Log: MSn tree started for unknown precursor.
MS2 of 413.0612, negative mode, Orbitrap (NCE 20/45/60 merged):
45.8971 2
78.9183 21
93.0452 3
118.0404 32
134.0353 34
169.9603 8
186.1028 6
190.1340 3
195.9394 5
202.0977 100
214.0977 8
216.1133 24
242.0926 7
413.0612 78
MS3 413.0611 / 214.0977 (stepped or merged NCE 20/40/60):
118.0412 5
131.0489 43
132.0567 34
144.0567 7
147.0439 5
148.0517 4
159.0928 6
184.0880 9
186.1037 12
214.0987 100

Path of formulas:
C19H18BrN4O2-, minus C7H6BrNO gives C12H12N3O-
Question: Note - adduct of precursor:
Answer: [M-H]-
Question: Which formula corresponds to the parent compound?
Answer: C19H19BrN4O2
Question: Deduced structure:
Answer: O=C(Cn1c(=O)n(C2CCCC2)c2ncccc21)Nc1ccc(Br)cc1
Question: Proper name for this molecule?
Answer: N-(4-BROMOPHENYL)-2-{3-CYCLOPENTYL-2-OXO-1H,2H,3H-IMIDAZO[4,5-B]PYRIDIN-1-YL}ACETAMIDE
